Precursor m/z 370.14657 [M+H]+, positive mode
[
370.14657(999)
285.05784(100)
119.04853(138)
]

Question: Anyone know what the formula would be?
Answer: C21H23NO3S
Question: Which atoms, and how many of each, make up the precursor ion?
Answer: C21H24NO3S+
Question: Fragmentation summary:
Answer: 285.05784 C16H13O3S+, 119.04853 C8H7O+
Question: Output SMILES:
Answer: COc1ccc(C(=S)N2CCCCC2)cc1OC(=O)c1cccc(C)c1
Question: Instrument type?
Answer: Orbitrap ID-X
Question: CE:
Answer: 20% (normalized)
